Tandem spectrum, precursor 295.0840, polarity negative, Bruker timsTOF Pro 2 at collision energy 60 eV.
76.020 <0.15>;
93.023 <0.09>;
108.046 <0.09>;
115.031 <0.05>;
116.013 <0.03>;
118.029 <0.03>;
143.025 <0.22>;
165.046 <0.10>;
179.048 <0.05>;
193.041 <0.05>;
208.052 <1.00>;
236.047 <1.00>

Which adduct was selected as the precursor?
[M-H]-
Give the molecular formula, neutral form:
C15H12N4O3
Peak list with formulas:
193.041 C12H5N2O-, 165.046 C11H5N2-, 143.025 C8H3N2O-, 108.046 C6H6NO-, 76.020 C5H2N-
Structure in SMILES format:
COc1ccc(C(=O)Nc2ccc(-c3nnco3)cc2)cn1
